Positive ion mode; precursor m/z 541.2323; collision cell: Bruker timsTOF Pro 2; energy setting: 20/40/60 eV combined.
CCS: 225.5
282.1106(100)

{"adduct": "[2M+Na]+", "neutral_mass": "259.1208", "formula": "C15H17NO3", "precursor_ion": "C30H34N2NaO6+", "fragments": "282.1106 C15H17NNaO3+"}
